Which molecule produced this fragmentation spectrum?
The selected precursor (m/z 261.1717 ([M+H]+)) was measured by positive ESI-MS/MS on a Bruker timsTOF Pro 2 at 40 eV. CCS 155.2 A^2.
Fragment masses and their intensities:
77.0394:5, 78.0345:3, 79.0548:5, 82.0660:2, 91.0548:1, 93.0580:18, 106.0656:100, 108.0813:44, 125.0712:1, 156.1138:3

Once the [M+H]+ adduct is accounted for, M = 261.1717 - 1.0073 = 260.1644 Da.
10 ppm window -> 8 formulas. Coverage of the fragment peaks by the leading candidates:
C11H21FN4O2 -1.7 ppm, 41%
C14H20N4O +2.7 ppm, 100%
C12H25N2O2P -3.6 ppm, 41%
C7H17FN10 +8.7 ppm, 100%
Both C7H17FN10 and C14H20N4O rationalize the MS/MS pattern to the same extent, and the correct formula is C14H20N4O (+2.7 ppm, RDBE 7).
Can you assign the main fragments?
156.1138 C7H14N3O+, loss of C7H7N
108.0813 C7H10N+, loss of C7H11N3O
106.0656 C7H8N+, loss of C7H13N3O
93.0580 C6H7N+, loss of C8H14N3O
79.0548 C6H7+, loss of C8H14N4O
78.0345 C5H4N+, loss of C9H17N3O
77.0394 C6H5+, loss of C8H16N4O
Putative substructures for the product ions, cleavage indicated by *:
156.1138 *N1CCC2C(C1)NC(=O)N2C
108.0813 *Cc1cccnc1C
106.0656 *Cc1cccnc1C
93.0580 *c1cccnc1C
Record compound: (3aR,7aS)-1-methyl-5-[(2-methylpyridin-3-yl)methyl]-octahydro-1H-imidazo[4,5-c]pyridin-2-one [C14H20N4O] Cc1ncccc1CN1CCC2C(C1)NC(=O)N2C
